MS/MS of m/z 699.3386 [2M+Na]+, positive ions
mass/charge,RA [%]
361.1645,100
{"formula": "C19H22N4O2", "smiles": "Cc1cc[nH]c1C(=O)NCC1CC(=O)N(C2CC2)C1c1cccnc1", "instrument": "Bruker timsTOF Pro 2", "collision_energy": "20/40/60 eV combined", "ccs": "271.4"}
